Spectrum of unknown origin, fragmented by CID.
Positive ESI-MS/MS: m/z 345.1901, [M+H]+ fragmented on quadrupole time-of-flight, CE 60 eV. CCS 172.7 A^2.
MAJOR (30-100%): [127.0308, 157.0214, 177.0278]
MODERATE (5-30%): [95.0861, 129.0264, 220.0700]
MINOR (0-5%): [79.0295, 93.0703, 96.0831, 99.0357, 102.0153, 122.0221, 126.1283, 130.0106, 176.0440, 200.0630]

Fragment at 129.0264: C5H3F2N2+
From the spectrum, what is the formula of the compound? C16H23F3N4O
Double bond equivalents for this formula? 6
Give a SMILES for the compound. CN1CCN(C(=O)c2ccnn2CC(F)(F)F)C2(CCCCC2)C1
